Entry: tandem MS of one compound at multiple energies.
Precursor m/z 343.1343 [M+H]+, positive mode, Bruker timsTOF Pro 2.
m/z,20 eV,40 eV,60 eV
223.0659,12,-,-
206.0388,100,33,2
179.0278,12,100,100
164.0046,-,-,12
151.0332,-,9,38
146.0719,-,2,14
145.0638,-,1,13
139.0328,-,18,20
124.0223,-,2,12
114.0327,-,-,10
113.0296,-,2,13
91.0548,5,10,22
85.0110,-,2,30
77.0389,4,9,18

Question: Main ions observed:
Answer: 223.0659 C9H11N4OS+; 206.0388 C9H8N3OS+; 146.0719 C8H8N3+; 113.0296 C5H7NS+; 91.0548 C7H7+; 77.0389 C6H5+
Question: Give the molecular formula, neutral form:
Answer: C16H18N6OS
Question: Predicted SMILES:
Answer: C#CCCC1(CCNC(=O)c2cnn(-c3nc(CC)cs3)c2)N=N1
